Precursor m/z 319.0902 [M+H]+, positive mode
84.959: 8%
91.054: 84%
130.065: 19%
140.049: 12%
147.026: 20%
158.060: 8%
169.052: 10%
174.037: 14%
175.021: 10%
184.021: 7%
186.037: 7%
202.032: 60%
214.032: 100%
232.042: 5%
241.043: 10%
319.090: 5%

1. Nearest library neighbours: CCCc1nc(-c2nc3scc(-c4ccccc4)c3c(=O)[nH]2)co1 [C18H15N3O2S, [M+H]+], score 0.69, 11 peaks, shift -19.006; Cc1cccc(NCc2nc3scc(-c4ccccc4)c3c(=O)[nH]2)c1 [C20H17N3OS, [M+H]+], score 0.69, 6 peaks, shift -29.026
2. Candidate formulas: C19H14N2OS (+0.8 ppm), C11H10N8O4 (+1.3 ppm), C17H16FO3P (+2.6 ppm), C9H15N6O5P (-3.9 ppm); 40 CHNOPSFCl formulas within 5 ppm
3. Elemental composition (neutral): C19H14N2OS
4. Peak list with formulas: 241.043 C13H9N2OS+; 91.054 C7H7+
5. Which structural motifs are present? benzene ring, thiophene, pyrimidine
6. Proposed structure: O=c1[nH]c(Cc2ccccc2)nc2scc(-c3ccccc3)c12
7. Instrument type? Orbitrap ID-X
8. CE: NCE 60%
